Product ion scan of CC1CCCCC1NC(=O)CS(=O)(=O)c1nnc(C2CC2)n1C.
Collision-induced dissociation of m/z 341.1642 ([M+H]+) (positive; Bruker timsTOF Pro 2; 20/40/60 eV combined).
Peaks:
82.065;0.06 | 97.102;0.07 | 124.087;0.42 | 202.065;0.26
228.044;0.77 | 230.042;0.06 | 245.071;0.48 | 341.165;1.00
